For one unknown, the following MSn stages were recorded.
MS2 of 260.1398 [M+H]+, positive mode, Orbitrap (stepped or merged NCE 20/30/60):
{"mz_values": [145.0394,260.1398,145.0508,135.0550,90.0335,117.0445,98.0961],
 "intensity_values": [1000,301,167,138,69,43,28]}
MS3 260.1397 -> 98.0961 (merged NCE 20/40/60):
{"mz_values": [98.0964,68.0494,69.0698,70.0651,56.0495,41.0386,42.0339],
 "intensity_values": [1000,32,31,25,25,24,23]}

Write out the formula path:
C14H18N3O2+ -(C8H6N2O2)-> C6H12N+
Q: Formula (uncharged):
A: C14H17N3O2
Q: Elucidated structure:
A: O=C(c1ccc2[nH]ncc2c1)N1CCC(CO)CC1
